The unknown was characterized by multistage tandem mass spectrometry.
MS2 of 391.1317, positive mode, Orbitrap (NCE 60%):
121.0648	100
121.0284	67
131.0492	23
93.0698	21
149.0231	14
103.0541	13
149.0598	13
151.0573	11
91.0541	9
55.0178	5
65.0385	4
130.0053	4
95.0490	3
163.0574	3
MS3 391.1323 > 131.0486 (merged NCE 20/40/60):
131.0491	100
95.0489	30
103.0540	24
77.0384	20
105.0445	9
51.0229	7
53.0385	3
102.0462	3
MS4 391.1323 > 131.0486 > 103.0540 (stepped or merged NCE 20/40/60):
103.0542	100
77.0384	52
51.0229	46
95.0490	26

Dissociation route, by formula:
C19H23N2O5S+ -(C10H16N2O4S)-> C9H7O+ -(CO)-> C8H7+
1. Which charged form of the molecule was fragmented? [M+H]+
2. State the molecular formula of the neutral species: C19H22N2O5S
3. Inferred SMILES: C1CCS(=O)(=O)N1c1ccc(OC)c(NC(=O)c2ccccc2OCC)c1
